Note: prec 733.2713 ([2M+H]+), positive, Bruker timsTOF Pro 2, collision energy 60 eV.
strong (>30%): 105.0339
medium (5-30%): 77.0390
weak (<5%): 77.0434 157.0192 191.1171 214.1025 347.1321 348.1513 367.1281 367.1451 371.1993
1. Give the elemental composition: C17H17F3N4O2
2. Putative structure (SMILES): n1(CC(=O)N2CCN(C(=O)c3ccccc3)CC2)ccc(C(F)(F)F)n1
